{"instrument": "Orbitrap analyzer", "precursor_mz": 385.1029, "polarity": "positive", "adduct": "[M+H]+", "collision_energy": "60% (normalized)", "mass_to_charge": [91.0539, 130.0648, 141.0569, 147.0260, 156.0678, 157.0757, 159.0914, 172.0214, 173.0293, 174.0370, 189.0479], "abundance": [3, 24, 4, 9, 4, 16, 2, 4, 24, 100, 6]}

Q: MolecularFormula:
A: C20H20N2O2S2
Q: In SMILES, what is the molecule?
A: O=S(=O)(NCc1cccnc1-c1cccs1)c1ccc2c(c1)CCCC2
